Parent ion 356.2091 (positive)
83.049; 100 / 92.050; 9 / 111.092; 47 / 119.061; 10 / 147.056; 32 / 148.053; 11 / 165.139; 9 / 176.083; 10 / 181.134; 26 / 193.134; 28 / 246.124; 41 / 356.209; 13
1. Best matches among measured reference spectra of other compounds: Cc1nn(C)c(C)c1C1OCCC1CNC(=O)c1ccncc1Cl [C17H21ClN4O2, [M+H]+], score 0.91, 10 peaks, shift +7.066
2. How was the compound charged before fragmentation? [M+H]+
3. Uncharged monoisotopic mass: 355.2008
4. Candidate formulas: C13H31Cl2N7 (+0.1 ppm), C19H25N5O2 (+2.8 ppm), C16H35ClNO3P (-7.0 ppm), C16H26F5N3 (-8.1 ppm); 33 CHNOPSFCl formulas within 10 ppm
5. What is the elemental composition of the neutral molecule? C19H25N5O2
6. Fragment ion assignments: 246.124 C13H16N3O2+, 111.092 C6H11N2+, 83.049 C5H7O+
7. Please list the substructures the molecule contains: amide; pyrazole; pyrimidine
8. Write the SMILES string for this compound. Cc1nn(C)c(C)c1C1OCCC1CNC(=O)c1cncnc1C1CC1
9. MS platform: Bruker timsTOF Pro 2
10. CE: 20/40/60 eV combined
11. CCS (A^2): 184.5
